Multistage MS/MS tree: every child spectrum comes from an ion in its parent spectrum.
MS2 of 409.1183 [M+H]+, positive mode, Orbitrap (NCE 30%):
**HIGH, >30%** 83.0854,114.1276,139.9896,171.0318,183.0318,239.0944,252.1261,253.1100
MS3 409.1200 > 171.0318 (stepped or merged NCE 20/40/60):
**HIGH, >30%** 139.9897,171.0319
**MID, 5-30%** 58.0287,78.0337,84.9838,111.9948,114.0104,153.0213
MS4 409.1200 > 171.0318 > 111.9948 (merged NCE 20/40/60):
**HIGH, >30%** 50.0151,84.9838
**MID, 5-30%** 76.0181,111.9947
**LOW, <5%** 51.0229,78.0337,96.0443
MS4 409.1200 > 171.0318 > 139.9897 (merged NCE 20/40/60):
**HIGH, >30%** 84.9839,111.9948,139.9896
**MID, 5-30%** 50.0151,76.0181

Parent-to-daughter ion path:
C19H23Cl2N4O2+ -(C12H15ClN2O)-> C7H8ClN2O+ -(C2H5NO)-> C5H3ClN+
C19H23Cl2N4O2+ -(C12H15ClN2O)-> C7H8ClN2O+ -(CH5N)-> C6H3ClNO+
Question: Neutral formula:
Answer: C19H22Cl2N4O2
Question: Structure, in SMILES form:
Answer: CC(C)CC(CN(C)C(=O)c1ccncc1Cl)NC(=O)c1ccncc1Cl
